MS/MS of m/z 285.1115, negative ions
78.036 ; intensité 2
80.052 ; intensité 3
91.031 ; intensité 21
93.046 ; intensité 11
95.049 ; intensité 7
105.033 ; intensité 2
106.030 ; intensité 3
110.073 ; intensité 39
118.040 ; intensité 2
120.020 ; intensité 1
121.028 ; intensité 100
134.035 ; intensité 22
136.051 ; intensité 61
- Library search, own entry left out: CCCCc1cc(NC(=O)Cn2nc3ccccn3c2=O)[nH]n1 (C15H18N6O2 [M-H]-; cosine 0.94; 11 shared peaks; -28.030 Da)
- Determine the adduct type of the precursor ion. [M-H]-
- Which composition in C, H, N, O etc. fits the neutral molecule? C13H14N6O2
- Composition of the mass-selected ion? C13H13N6O2-
- Canonical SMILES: CCc1cc(NC(=O)Cn2nc3ccccn3c2=O)[nH]n1
- Instrument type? Bruker timsTOF Pro 2
- Collision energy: 60 eV
- CCS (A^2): 171.5
